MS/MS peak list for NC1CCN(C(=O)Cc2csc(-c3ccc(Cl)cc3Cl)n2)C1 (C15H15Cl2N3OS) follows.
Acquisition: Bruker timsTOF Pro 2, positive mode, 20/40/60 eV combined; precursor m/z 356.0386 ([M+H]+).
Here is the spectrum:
ProductMz: 70.0656; 70.9953; 87.0920; 171.9724; 214.9508; 241.9602; 269.9548; 309.9996; 356.0393
I: 7; 6; 15; 7; 2; 50; 48; 6; 100
Collision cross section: 180.8
